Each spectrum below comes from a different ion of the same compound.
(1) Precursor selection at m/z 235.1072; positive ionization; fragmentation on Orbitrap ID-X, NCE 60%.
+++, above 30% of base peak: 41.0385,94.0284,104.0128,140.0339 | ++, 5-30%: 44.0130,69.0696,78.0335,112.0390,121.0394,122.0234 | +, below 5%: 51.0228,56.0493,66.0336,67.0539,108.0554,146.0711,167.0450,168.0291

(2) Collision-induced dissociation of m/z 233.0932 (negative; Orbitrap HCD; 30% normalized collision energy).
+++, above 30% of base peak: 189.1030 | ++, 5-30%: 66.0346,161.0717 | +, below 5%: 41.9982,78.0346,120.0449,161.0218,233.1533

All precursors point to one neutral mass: 234.0999 from 235.1072 as [M+H]+, 234.1005 from 233.0932 as [M-H]-.
{"formula": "C12H14N2O3", "fragments": "from the [M+H]+ precursor, 104.0128 C6H2NO+; 94.0284 C5H4NO+; 78.0335 C5H4N+; 69.0696 C5H9+; 41.0385 C3H5+", "smiles": "CC1(NC(=O)c2cccc(C(=O)O)n2)CCC1"}
